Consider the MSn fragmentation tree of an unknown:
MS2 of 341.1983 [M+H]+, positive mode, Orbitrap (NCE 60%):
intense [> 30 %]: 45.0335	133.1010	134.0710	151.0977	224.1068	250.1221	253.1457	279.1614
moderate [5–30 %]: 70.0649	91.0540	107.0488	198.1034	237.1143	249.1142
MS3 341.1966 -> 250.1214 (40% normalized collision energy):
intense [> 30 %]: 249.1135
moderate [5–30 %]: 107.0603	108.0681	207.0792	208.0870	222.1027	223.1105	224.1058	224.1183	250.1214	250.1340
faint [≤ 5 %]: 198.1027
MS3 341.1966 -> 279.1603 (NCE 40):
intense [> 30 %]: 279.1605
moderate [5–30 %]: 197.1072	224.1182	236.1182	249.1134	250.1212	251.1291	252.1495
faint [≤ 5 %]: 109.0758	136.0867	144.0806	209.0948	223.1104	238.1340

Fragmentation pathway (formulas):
C19H25N4O2+ -(C4H11O2)-> C15H14N4+
C19H25N4O2+ -(C2H6O2)-> C17H19N4+
FORMULA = C19H24N4O2
SMILES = CCc1nn2c(NCCOCCO)cc(C)nc2c1-c1ccccc1
